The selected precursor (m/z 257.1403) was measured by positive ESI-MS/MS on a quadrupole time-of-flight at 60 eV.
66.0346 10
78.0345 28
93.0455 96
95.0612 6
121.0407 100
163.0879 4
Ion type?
[M+H]+
Anyone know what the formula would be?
C14H16N4O
What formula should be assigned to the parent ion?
C14H17N4O+
Formula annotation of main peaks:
163.0879 C9H11N2O+; 121.0407 C6H5N2O+; 95.0612 C5H7N2+; 93.0455 C5H5N2+; 78.0345 C5H4N+
In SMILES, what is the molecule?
CC(C)Nc1ccc(C(=O)Nc2ccccn2)cn1
Proposed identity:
6-[(propan-2-yl)amino]-N-(pyridin-2-yl)pyridine-3-carboxamide
